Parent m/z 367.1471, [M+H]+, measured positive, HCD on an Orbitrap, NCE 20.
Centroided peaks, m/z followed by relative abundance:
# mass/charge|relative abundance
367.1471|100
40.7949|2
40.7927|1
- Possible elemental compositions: C11H20F2N8O2S (+0.1 ppm), C21H22N2O2S (-1.0 ppm), C29H18 (-2.8 ppm), C16H25F3N2S2 (-3.6 ppm), C18H23FN2O3S (-4.1 ppm); 46 CHNOPSFCl formulas within 5 ppm
- Proposed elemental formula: C21H22N2O2S
